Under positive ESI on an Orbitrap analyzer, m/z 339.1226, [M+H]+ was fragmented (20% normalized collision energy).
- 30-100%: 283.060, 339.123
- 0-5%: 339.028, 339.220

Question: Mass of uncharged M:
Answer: 338.1154
Question: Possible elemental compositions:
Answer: C20H18O5 (-0.3 ppm), C18H20F2O2S (+0.3 ppm), C12H20ClFN4O4 (-1.1 ppm), C12H22N2O7S (+1.6 ppm); 40 CHNOPSFCl formulas within 5 ppm
Question: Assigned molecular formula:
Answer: C20H18O5
Question: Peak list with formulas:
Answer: 283.060 C16H11O5+
Question: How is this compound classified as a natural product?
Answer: Shikimates and Phenylpropanoids / Isoflavonoids / Isoflavones
Question: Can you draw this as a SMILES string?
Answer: CC(C)=CCc1c(O)cc(O)c2c(=O)c(-c3ccc(O)cc3)coc12
Question: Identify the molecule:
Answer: Lupiwighteone
Question: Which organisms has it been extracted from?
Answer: Glycyrrhiza uralensis, Vigna angularis, Glycyrrhiza inflata, Glycyrrhiza glabra, among others
